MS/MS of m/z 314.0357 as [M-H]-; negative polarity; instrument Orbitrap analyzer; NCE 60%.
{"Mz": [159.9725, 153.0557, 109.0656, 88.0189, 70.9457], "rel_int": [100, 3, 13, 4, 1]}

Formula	C14H15Cl2NO3
Smiles	O=C(O)C1CCCCC1C(=O)Nc1cc(Cl)cc(Cl)c1
Name	(1R,2S)-VU0155041
